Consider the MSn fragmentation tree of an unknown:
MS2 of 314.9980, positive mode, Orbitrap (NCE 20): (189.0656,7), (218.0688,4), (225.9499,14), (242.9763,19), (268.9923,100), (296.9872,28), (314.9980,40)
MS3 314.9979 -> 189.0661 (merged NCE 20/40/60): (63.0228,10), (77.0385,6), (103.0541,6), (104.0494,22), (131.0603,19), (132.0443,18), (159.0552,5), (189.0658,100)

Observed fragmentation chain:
C11H12BrN2O4+ -(CH3BrO2)-> C10H9N2O2+
{"adduct": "[M+H]+", "formula": "C11H11BrN2O4", "smiles": "CC(O)C(=O)NN=Cc1cc2c(cc1Br)OCO2"}
